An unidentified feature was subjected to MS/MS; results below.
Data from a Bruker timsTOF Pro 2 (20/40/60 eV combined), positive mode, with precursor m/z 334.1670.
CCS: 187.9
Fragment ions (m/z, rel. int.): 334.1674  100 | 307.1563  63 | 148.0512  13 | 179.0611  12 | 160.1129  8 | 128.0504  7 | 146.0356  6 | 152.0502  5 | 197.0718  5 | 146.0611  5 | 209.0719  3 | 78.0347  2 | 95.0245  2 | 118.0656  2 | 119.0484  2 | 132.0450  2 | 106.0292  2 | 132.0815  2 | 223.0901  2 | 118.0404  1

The [M+H]+ assignment implies a neutral mass of 334.1670 - 1.0073 = 333.1597 Da.
35 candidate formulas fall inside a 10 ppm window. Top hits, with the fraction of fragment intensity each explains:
C11H21ClFN9 +1.4 ppm, 62%
C19H19N5O +2.3 ppm, 94%
C19H27NS2 +3.7 ppm, 56%
C11H23N7O3S +4.2 ppm, 57%
C9H25FN5O5P +6.0 ppm, 63%
Chosen: C19H19N5O. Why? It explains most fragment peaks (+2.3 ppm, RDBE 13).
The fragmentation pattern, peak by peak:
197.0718 C12H9N2O+, loss of C7H11N3
179.0611 C12H7N2+, loss of C7H13N3O
160.1129 C11H14N+, loss of C8H6N4O
152.0502 C11H6N+, loss of C8H14N4O
146.0611 C9H8NO+, loss of C10H12N4
128.0504 C9H6N+, loss of C10H14N4O
Cleavage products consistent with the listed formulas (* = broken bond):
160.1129 *N1CCCC(C)c2ccccc21
Verdict: CC1CCCN(C(=O)c2ccc(-n3cncn3)nc2)c2ccccc21 (formula C19H19N5O).
